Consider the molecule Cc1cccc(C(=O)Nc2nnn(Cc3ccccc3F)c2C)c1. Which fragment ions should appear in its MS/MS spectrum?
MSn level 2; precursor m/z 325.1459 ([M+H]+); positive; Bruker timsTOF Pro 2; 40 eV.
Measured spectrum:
119.050	243
109.046	999
91.055	152
83.030	58
